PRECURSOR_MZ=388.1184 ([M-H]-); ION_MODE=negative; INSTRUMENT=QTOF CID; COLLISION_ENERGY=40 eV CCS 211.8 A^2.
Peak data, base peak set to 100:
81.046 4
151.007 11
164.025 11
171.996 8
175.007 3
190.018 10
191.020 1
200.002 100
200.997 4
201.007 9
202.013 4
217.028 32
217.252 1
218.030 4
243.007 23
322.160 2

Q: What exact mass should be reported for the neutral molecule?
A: 389.1255
Q: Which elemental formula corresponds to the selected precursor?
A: C18H19ClN5O3-
Q: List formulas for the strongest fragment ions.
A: 243.007 C11H4ClN4O-, 217.028 C10H6ClN4-, 200.002 C10H3ClN3-, 190.018 C9H5ClN3-, 175.007 C9H4ClN2-, 164.025 C10H2N3-, 81.046 C4H5N2-
Q: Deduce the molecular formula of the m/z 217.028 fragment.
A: C10H6ClN4-
Q: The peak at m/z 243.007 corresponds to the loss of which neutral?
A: C7H15NO2
Q: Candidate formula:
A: C18H20ClN5O3
Q: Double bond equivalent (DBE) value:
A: 11
Q: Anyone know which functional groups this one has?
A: nitrile; urea; benzene ring; morpholine; pyrazole; aryl chloride
Q: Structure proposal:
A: CCOCC1CN(C(=O)Nc2ccn(-c3ccc(Cl)cc3C#N)n2)CCO1
